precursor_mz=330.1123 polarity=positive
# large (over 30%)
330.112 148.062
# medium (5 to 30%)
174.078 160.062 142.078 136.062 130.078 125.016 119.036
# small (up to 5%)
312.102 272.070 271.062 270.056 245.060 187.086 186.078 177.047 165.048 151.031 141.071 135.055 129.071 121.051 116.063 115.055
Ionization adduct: [M+H]+
What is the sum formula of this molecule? C16H16ClN5O
Peak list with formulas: 174.078 C8H8N5+; 160.062 C7H6N5+; 148.062 C6H6N5+; 142.078 C11H10+; 136.062 C5H6N5+; 130.078 C10H10+; 125.016 C7H6Cl+; 119.036 C5H3N4+
Which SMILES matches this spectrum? OCC1CN(c2ncnc3nc[nH]c23)CC1c1ccc(Cl)cc1
Instrument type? Bruker timsTOF Pro 2
CE: 40 eV
CCS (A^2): 181.3
